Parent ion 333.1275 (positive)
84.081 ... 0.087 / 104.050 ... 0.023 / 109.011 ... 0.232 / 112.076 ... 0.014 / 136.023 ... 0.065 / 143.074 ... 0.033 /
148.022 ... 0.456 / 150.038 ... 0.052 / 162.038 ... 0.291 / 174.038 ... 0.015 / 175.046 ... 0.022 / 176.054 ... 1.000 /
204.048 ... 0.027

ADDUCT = [M+H]+
NEUTRAL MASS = 332.1195
CANDIDATE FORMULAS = C11H26Cl2N4OS (-0.6 ppm), C17H20N2O3S (+2.3 ppm), C13H26ClFO4S (-6.7 ppm), C19H21ClO3 (+6.9 ppm), C10H21FN2O9 (-8.7 ppm); 74 CHNOPSFCl formulas within 10 ppm
FORMULA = C17H20N2O3S
PRECURSOR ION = C17H21N2O3S+
FRAGMENTS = 176.054 C10H10NS+, 162.038 C9H8NS+, 148.022 C8H6NS+, 136.023 C7H6NS+, 84.081 C5H10N+
SMILES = CC1(C(=O)O)CCN(C(=O)CCCc2nc3ccccc3s2)C1
INSTRUMENT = Bruker timsTOF Pro 2
COLLISION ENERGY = 60 eV
CCS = 176.8
